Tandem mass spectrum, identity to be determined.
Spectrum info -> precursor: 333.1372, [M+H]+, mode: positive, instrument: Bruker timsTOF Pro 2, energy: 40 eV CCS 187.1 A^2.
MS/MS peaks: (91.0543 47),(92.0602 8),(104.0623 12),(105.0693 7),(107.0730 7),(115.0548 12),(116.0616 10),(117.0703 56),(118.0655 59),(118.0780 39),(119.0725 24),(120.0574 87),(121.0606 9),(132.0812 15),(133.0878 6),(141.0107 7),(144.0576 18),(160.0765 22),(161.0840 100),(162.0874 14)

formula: C18H21ClN2O2
smiles: CN(C)Cc1ccc(CNC(=O)COc2ccccc2Cl)cc1
